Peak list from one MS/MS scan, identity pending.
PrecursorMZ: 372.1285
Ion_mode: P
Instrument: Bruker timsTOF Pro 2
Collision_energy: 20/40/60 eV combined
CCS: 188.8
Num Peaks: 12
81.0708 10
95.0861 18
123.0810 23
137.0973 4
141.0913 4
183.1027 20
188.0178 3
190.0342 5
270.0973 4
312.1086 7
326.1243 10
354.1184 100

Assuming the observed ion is [M+H]+, M is 372.1285 - 1.0073 = 371.1212 Da.
Candidate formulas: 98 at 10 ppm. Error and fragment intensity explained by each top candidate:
C16H21NO9 -1.1 ppm, 100%
C11H22ClN5O7 +1.2 ppm, 100%
C10H22N5O8P +1.7 ppm, 100%
C17H22FNO5S +2.6 ppm, 100%
The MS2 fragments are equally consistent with C17H22FNO5S and with C16H21NO9; C17H22FNO5S is the formula (+2.6 ppm, RDBE 7).
How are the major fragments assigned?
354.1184 C17H21FNO4S+, loss of water (H2O)
326.1243 C16H21FNO3S+, loss of formic acid (or H2O + CO) (CH2O2)
312.1086 C15H19FNO3S+, loss of acetic acid (C2H4O2)
190.0342 C7H9FNO2S+, loss of C10H14O3
141.0913 C8H13O2+, loss of C9H10FNO3S
95.0861 C7H11+, loss of C10H12FNO5S
81.0708 C6H9+, loss of C11H14FNO5S
Assign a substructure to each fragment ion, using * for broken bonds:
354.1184 *C(=O)CC1(CC(=O)Nc2cc(S(C)(=O)=O)ccc2F)CCCCC1
326.1243 *CC1(CC(=O)Nc2cc(S(C)(=O)=O)ccc2F)CCCCC1
312.1086 *C1(CC(=O)Nc2cc(S(C)(=O)=O)ccc2F)CCCCC1
190.0342 *Nc1cc(S(C)(=O)=O)ccc1F
Hence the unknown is CS(=O)(=O)c1ccc(F)c(NC(=O)CC2(CC(=O)O)CCCCC2)c1, corresponding to C17H22FNO5S.
